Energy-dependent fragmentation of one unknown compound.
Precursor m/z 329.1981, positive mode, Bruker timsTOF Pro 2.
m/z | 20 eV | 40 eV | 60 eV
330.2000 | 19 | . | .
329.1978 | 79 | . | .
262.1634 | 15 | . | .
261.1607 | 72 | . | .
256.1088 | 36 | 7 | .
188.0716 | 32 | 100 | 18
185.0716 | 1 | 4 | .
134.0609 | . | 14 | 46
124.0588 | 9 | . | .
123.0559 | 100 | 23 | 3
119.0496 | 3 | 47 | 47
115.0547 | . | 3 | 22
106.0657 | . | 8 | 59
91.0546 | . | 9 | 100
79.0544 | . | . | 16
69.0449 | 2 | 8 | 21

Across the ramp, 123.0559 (C6H7N2O+) is the base peak at the low end and 91.0546 (C7H7+) at the high end.
What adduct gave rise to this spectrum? [M+H]+. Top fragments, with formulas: 261.1607 C15H21N2O2+; 256.1088 C14H14N3O2+; 188.0716 C11H10NO2+; 134.0609 C8H8NO+; 123.0559 C6H7N2O+; 119.0496 C8H7O+; 106.0657 C7H8N+; 91.0546 C7H7+. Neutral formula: C18H24N4O2. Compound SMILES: CCC(C)NC(=O)c1cccc(CNC(=O)CCn2cccn2)c1.
